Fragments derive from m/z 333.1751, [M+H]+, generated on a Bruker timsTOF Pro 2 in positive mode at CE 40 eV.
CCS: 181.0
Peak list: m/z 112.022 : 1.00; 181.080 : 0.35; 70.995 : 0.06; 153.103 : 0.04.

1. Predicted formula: C17H24N4OS
2. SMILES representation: Cc1nc(CN2CCC(Oc3ccnc(CN(C)C)c3)C2)cs1
3. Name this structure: dimethyl({[4-({1-[(2-methyl-1,3-thiazol-4-yl)methyl]pyrrolidin-3-yl}oxy)pyridin-2-yl]methyl})amine
